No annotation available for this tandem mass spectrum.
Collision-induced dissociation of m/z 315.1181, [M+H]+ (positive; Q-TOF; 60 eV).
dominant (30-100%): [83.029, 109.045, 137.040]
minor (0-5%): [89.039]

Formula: C14H19FN2O3S
Name: (2S)-4-(2-fluoro-5-methylbenzoyl)-1-methanesulfonyl-2-methylpiperazine
Smiles: Cc1ccc(F)c(C(=O)N2CCN(S(C)(=O)=O)C(C)C2)c1
